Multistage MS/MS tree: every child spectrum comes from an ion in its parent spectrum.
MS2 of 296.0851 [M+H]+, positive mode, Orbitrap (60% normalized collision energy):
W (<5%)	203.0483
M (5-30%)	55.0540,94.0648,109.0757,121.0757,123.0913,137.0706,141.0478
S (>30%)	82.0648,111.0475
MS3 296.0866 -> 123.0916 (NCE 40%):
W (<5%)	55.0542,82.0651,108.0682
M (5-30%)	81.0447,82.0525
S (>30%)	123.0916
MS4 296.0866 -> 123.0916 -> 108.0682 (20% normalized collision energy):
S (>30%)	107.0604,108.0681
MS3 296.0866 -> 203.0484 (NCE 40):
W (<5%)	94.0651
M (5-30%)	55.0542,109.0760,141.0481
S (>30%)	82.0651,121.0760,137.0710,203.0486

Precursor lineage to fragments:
C13H15FN3O2S+ -(C6H4FNO2S)-> C7H11N2+ -(CH3)-> C6H8N2+
{"formula": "C13H14FN3O2S", "smiles": "O=S(=O)(Nc1ccc(F)cc1)c1cn2c(n1)CCCC2"}
